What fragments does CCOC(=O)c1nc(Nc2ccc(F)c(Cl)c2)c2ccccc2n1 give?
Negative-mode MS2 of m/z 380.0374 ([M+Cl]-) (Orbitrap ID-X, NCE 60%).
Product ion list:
117.0455 8
142.0405 6 C8H4N3-
144.0016 22 C6H4ClFN-
168.9969 5
245.0286 20
272.0395 100 C14H8ClFN3-
344.0619 5
